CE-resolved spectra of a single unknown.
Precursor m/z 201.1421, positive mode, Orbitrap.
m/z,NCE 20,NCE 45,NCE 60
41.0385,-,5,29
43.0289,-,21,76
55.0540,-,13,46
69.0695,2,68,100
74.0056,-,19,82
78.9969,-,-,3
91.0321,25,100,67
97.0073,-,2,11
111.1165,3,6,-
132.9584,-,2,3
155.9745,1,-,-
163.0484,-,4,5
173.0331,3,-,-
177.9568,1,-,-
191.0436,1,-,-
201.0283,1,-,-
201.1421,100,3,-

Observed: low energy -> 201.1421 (C10H21N2S+) base peak; high energy -> 69.0695 (C5H9+) base peak.
Adduct	[M+H]+
Fragments	91.0321 C2H7N2S+; 74.0056 C2H4NS+; 69.0695 C5H9+; 55.0540 C4H7+; 43.0289 CH3N2+; 41.0385 C3H5+
Formula	C10H20N2S
Smiles	CSC1=NC(C)(C)CCC(C)(C)N1
